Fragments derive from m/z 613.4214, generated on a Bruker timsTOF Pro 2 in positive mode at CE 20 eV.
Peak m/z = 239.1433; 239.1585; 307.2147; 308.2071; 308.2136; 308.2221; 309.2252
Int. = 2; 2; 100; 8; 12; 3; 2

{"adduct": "[2M+H]+", "neutral_mass": "306.2056", "formula": "C16H26N4O2", "precursor_ion": "C32H53N8O4+", "rdbe": "6"}
